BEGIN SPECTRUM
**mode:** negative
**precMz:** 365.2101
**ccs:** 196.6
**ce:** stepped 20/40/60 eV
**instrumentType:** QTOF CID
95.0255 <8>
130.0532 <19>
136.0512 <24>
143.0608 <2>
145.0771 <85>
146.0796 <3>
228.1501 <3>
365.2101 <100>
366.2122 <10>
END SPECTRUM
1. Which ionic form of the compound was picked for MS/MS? [M-H]-
2. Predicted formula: C20H26N6O
3. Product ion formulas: 145.0771 C9H9N2-, 136.0512 C6H6N3O-, 130.0532 C8H6N2-
4. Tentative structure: CCc1nc2ccccc2n1C1CCN(C(=O)Nc2cn(C)nc2C)CC1
5. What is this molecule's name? N-(1,3-dimethyl-1H-pyrazol-4-yl)-4-(2-ethyl-1H-1,3-benzodiazol-1-yl)piperidine-1-carboxamide
